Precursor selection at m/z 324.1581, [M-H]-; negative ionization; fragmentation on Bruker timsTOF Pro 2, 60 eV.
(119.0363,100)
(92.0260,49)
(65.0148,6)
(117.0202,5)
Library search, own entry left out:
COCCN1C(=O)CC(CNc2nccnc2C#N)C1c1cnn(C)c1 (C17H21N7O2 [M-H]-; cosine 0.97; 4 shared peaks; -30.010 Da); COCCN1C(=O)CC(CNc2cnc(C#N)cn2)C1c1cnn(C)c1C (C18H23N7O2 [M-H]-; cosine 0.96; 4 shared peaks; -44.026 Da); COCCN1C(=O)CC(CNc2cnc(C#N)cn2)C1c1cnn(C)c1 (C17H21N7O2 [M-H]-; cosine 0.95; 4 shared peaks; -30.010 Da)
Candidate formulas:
C16H19N7O (+0.8 ppm), C8H20F5N7O (+1.3 ppm), C12H27N3O5S (-5.4 ppm); 31 CHNOPSFCl formulas within 10 ppm
Formula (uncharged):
C16H19N7O
What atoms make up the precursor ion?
C16H18N7O-
Major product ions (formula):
119.0363 C5H3N4-; 117.0202 C5HN4-; 92.0260 C4H2N3-
Structure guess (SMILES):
n1cc(NCC2CC(=O)N(C)C2c2cnn(C)c2C)ncc1C#N
